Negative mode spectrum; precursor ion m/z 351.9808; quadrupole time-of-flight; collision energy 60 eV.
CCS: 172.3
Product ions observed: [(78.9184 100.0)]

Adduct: [M-H]-
Formula: C12H11BrF3NO3
Smiles: c1c(Br)cc(C(=O)O)cc1C(=O)NC(C)CC(F)(F)F
